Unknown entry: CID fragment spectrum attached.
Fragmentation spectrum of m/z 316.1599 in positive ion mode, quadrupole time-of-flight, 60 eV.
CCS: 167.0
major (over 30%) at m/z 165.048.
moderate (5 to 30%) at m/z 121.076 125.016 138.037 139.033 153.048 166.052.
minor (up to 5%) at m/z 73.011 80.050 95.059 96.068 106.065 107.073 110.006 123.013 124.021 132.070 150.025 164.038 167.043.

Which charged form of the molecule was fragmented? [M+H]+
How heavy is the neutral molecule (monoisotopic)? 315.1518
Composition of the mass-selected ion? C16H22N5S+
What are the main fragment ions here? 165.048 C8H9N2S+, 153.048 C7H9N2S+, 150.025 C7H6N2S+, 139.033 C6H7N2S+, 121.076 C7H9N2+, 106.065 C7H8N+, 95.059 C5H7N2+
Which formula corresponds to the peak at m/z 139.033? C6H7N2S+
Precursor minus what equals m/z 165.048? C8H13N3
Determine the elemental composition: C16H21N5S
Unsaturation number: 9
Contained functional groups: secondary amine, imidazole, thiazole
Which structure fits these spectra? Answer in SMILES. Cc1cn2c(CNCC3CCc4nccn4C3)c(C)nc2s1
